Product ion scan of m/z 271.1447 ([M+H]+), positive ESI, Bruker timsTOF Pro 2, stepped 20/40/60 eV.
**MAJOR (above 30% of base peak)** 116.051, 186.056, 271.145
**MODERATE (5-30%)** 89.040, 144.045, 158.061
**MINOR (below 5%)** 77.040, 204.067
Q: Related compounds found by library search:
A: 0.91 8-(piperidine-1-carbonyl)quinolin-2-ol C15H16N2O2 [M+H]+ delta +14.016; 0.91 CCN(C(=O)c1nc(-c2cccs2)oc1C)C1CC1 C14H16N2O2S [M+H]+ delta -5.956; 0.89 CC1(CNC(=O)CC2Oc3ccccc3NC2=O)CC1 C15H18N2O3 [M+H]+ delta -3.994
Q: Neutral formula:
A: C16H18N2O2
Q: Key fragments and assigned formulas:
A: 186.056 C11H8NO2+, 158.061 C10H8NO+, 144.045 C9H6NO+, 116.051 C8H6N+
Q: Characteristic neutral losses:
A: C5H11N (piperidine) to 186.056
Q: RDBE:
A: 9
Q: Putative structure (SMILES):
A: Cc1oc(-c2ccccc2)nc1C(=O)N1CCCCC1
